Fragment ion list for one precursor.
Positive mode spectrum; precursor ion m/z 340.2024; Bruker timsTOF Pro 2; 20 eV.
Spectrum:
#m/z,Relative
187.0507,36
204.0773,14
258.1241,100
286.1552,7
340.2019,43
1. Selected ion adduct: [M+H]+
2. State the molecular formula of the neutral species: C20H25N3O2
3. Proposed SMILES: c1(-c2nnc(C)o2)cccc(C(=O)N(CC2CC2)C2CCCCC2)c1
